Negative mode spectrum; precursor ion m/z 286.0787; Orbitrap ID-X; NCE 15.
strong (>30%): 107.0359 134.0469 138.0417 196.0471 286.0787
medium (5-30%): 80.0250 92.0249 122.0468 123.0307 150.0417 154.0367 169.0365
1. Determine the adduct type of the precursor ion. [M-H]-
2. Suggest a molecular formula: C9H13N5O6
3. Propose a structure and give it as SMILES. Nc1ncnc(NC2OC(CO)C(O)C2O)c1[N+](=O)[O-]
4. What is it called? Clitocine
5. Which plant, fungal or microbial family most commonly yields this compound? Tricholomataceae
